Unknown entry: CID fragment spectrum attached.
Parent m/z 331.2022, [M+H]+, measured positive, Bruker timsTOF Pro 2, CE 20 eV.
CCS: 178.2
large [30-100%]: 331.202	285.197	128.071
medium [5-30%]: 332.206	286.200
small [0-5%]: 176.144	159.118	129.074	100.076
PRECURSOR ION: C19H27N2O3+
FRAGMENTS: 285.197 C18H25N2O+; 176.144 C12H18N+; 128.071 C6H10NO2+
NEUTRAL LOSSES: CH2O2 (formic acid (or H2O + CO)) to 285.197
FORMULA: C19H26N2O3
SMILES: C1CCC(C(=O)O)N1CC(=O)NCC1(c2ccccc2)CCCC1
